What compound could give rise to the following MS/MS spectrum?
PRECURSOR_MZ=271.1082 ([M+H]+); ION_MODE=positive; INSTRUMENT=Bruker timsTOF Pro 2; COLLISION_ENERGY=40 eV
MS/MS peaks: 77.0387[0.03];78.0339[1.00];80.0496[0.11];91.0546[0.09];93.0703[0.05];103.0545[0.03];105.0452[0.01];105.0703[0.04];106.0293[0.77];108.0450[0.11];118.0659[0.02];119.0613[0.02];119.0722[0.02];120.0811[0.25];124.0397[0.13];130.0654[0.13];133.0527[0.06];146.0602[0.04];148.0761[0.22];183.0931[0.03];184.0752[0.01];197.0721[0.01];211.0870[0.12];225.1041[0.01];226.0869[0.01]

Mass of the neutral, [M+H]+ basis: 271.1082 - 1.0073 = 270.1009 Da
Considering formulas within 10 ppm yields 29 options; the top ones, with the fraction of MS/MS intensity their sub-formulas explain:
C15H14N2O3 +1.8 ppm, 99%
C12H15FN2O4 -2.4 ppm, 99%
C10H15ClN6O +4.9 ppm, 98%
C9H15N6O2P +5.6 ppm, 99%
C8H11FN8O2 +7.5 ppm, 99%
Fragment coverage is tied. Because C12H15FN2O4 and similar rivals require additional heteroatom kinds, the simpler C15H14N2O3 is chosen (+1.8 ppm; RDBE 10).
My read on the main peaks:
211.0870 C13H11N2O+, loss of C2H4O2
148.0761 C9H10NO+, loss of C6H5NO2
130.0654 C9H8N+, loss of C6H7NO3
120.0811 C8H10N+, loss of C7H5NO3
108.0450 C6H6NO+, loss of C9H9NO2
106.0293 C6H4NO+, loss of C9H11NO2
91.0546 C7H7+, loss of C8H8N2O3
80.0496 C5H6N+, loss of C10H9NO3
78.0339 C5H4N+, loss of C10H11NO3
Final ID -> Cc1ccc(N(C)C(=O)c2cccnc2)c(C(=O)O)c1 | C15H14N2O3
